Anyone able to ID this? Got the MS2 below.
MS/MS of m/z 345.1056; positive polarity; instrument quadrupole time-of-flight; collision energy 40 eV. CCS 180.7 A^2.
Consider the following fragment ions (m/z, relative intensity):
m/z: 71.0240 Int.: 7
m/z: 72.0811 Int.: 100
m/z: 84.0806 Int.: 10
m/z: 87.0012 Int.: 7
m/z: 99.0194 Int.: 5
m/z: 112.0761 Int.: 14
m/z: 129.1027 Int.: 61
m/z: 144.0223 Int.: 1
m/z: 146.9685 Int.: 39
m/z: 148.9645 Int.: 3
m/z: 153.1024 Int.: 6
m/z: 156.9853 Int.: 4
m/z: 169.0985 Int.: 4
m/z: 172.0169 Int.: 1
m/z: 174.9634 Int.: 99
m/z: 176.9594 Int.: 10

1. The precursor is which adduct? [M+H]+
2. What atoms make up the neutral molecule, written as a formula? C13H20N4O3S2
3. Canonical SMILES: CC(C)Oc1nnc(SCC(=O)NCC(=O)N2CCCC2)s1
4. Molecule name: N-[2-oxo-2-(pyrrolidin-1-yl)ethyl]-2-{[5-(propan-2-yloxy)-1,3,4-thiadiazol-2-yl]sulfanyl}acetamide
